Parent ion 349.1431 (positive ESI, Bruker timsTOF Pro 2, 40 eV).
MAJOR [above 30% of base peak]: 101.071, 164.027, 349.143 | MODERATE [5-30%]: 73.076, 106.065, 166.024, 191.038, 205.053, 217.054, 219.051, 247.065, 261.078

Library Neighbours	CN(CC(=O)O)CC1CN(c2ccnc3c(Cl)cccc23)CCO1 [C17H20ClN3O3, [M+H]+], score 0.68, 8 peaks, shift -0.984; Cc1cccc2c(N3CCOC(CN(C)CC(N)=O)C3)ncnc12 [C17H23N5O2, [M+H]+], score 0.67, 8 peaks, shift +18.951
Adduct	[M+H]+
Formula	C17H21ClN4O2
Smiles	C1C(CN(C)CC(N)=O)OCCN1c1ccnc2cc(Cl)ccc12
